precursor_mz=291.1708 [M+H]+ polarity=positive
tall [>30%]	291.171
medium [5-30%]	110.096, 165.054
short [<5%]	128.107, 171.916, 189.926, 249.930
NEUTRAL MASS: 290.1630
CANDIDATE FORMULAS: C9H22N8OS (-0.7 ppm), C16H22N2O3 (+1.7 ppm), C11H23ClN6O (+4.6 ppm); 7 CHNOPSFCl formulas within 5 ppm
FORMULA: C16H22N2O3
FRAGMENTS: 165.054 C9H9O3+; 110.096 C7H12N+
GROUPS: amide, methoxy, tertiary amine, benzene ring, piperidine
SMILES: COc1ccc(OC)c(C(=O)NC2CN3CCC2CC3)c1
INSTRUMENT: Orbitrap ID-X
COLLISION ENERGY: NCE 20%
